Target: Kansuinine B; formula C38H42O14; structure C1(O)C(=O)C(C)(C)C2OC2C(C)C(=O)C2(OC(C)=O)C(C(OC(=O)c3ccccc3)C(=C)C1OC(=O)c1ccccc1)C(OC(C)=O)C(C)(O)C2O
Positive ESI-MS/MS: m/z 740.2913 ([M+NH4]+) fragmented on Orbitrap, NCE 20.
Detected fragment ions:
| m/z | rel. int. |
|---|---|
| 341.138 | 100 |
| 359.149 | 80 |
| 295.132 | 41 |
| 105.033 | 41 |
| 401.160 | 39 |
| 313.143 | 37 |
| 479.190 | 37 |
| 201.055 | 33 |
